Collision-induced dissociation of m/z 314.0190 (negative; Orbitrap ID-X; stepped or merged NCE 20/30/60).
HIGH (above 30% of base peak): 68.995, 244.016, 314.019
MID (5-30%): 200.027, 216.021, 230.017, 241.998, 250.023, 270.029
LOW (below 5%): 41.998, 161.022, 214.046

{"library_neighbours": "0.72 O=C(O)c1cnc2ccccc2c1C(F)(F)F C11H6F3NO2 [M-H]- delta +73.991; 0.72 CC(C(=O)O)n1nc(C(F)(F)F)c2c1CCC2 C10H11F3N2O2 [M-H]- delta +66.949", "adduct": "[M-H]-", "neutral_mass": "315.0274", "formula": "C14H9ClF3NO2", "class": "Organoheterocyclic compounds > Benzoxazines", "np_class": "Alkaloids > Tryptophan alkaloids", "name": "efavirenz", "smiles": "O=C1Nc2ccc(Cl)cc2C(C#CC2CC2)(C(F)(F)F)O1"}
